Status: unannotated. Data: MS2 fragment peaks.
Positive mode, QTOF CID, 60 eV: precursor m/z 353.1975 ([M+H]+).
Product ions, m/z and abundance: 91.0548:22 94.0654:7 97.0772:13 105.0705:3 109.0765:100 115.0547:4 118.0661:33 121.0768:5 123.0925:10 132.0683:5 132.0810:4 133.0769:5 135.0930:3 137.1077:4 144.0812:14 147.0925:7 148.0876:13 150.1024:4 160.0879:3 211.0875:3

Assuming [M+H]+, what neutral mass results? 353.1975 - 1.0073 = 352.1902 Da.
Against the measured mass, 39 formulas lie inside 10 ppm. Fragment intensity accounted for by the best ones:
C20H24N4O2 +0.8 ppm, 100%
C15H25ClN8 +3.3 ppm, 100%
C16H20N10 +8.5 ppm, 100%
C15H22F2N8 -9.4 ppm, 100%
Fragment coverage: C20H24N4O2 equals C16H20N10. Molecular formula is C20H24N4O2 (+0.8 ppm, RDBE 11).
Candidate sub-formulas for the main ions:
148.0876 C8H10N3+, loss of C12H15NO2
144.0812 C10H10N+, loss of C10H15N3O2
123.0925 C7H11N2+, loss of C13H14N2O2
118.0661 C8H8N+, loss of C12H17N3O2
109.0765 C6H9N2+, loss of C14H16N2O2
97.0772 C5H9N2+, loss of C15H16N2O2
91.0548 C7H7+, loss of C13H18N4O2
Formula C20H24N4O2 - structure Cc1ccc(-c2cc(CNC3CCOC3c3cnn(C)c3C)on2)cc1.
